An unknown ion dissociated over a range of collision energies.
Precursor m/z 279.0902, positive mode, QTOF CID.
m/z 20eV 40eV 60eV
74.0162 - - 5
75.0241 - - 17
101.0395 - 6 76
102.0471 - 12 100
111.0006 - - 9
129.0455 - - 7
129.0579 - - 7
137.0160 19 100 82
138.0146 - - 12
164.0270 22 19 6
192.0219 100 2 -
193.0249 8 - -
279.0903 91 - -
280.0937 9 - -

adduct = [M+H]+
formula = C14H15ClN2O2
smiles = Clc1cccc(-c2nc(CN3CCOCC3)co2)c1
